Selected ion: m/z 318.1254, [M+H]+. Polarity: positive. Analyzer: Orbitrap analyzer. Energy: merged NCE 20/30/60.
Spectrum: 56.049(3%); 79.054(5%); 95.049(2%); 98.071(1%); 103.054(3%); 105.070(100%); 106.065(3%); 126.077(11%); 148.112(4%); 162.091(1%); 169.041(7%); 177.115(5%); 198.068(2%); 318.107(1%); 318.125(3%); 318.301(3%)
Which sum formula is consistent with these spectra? C18H20ClNO2
Report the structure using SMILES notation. Cc1ccc(CNC(=O)C(C)Oc2ccc(Cl)cc2C)cc1
